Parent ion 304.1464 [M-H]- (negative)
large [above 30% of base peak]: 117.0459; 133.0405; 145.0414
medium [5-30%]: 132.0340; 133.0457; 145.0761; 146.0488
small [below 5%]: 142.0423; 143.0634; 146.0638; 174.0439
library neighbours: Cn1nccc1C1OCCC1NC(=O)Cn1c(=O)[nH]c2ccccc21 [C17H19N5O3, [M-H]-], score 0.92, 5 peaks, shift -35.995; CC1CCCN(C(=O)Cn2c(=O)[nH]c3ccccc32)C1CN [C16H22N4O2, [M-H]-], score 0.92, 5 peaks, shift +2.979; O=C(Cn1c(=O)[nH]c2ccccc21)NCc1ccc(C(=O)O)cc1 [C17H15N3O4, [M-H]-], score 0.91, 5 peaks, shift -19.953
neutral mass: 305.1540
candidate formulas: C16H20FN3O2 (-0.9 ppm), C7H22F2N7O2P (-1.3 ppm), C16H23N3OS (-8.2 ppm); 21 CHNOPSFCl formulas within 10 ppm
formula: C16H20FN3O2
fragments: 174.0439 C9H6N2O2-; 146.0488 C8H6N2O-; 145.0761 C9H9N2-; 143.0634 C6H8FN2O-; 133.0405 C7H5N2O-; 117.0459 C7H5N2-
smiles: C(C)(C(=O)N1CC(=O)Nc2ccccc21)N1CCC(C)(F)C1
instrument: Bruker timsTOF Pro 2
collision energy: 60 eV
ccs: 167.7
